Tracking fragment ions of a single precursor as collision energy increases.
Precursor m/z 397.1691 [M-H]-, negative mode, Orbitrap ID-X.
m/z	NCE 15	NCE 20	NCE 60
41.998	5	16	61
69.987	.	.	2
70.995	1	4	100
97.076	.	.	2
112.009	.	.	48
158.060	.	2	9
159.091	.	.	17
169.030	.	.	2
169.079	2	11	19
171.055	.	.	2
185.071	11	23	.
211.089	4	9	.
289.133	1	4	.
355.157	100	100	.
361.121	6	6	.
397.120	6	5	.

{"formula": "C21H26N4O2S", "class": "Organoheterocyclic compounds > Indoles and derivatives > Indoles", "smiles": "CC(=O)N(CC(C)C)c1nc(C)c(C(=O)NCCc2c[nH]c3ccccc23)s1"}
